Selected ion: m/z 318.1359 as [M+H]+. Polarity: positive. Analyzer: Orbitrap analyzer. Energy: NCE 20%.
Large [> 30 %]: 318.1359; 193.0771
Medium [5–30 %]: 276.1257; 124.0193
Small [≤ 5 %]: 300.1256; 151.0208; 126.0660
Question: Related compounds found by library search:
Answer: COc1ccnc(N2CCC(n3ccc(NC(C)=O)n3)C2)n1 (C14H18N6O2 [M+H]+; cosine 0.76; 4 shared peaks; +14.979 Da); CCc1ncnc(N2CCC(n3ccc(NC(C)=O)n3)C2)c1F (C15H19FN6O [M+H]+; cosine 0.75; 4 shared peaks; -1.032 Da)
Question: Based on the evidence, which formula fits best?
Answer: C15H16FN5O2
Question: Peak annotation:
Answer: 276.1257 C13H15FN5O+; 193.0771 C10H10FN2O+; 126.0660 C5H8N3O+; 124.0193 C6H3FNO+
Question: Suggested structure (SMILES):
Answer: CC(=O)Nc1cnn(C2CCN(C(=O)c3ccncc3F)C2)c1
